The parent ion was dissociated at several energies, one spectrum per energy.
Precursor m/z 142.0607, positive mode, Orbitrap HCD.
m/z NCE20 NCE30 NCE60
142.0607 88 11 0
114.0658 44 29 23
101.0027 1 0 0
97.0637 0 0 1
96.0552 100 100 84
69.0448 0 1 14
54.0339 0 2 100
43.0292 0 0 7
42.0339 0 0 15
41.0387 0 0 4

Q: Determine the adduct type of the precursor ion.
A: [M+H]+
Q: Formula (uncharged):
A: C5H7N3O2
Q: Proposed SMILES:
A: Cn1ncnc1CC(=O)O
